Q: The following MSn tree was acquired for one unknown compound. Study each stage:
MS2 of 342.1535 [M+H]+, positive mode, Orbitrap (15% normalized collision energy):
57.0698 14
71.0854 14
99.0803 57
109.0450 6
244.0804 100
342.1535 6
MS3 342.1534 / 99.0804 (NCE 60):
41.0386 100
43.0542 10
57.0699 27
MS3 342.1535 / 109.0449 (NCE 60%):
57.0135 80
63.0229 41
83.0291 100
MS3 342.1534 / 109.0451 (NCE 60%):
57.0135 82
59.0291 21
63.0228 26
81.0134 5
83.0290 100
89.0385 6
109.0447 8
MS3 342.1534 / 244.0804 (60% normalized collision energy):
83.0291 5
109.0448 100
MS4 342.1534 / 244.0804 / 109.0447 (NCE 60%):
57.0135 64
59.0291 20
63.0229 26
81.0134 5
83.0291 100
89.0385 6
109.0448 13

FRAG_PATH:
C17H25FNO3S+, minus C11H14FNO2S gives C6H11O+
C17H25FNO3S+, minus C10H19NO3S gives C7H6F+
C17H25FNO3S+, minus C10H19NO3S gives C7H6F+
C17H25FNO3S+, minus C6H10O gives C11H15FNO2S+, minus C4H9NO2S gives C7H6F+
formula: C17H24FNO3S
smiles: CC(C)(C)CC(=O)N(Cc1ccccc1F)C1CCS(=O)(=O)C1
